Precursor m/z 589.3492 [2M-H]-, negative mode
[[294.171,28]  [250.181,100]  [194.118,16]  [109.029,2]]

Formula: C16H25NO4
Rdbe: 5
Smiles: Cc1cc(C(=O)N(CC(C)C)CC(C)(C)C)oc1C(=O)O
Instrument: Bruker timsTOF Pro 2
Collision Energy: 40 eV
Ccs: 244.2
